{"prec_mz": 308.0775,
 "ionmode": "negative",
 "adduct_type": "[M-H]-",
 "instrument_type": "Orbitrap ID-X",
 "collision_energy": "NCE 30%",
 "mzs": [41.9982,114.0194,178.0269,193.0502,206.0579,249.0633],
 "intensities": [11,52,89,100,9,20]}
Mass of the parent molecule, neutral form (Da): 309.0849. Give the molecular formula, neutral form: C14H15NO7. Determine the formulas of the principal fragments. 249.0633 C12H11NO5-, 206.0579 C11H10O4-, 193.0502 C10H9O4-, 178.0269 C9H6O4-, 41.9982 CNO-. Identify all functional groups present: carboxylic acid, phenol, methoxy, benzene ring. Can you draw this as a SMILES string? COc1c(O)c(C)cc2oc(NC(C)C(=O)O)c(O)c(=O)c12.
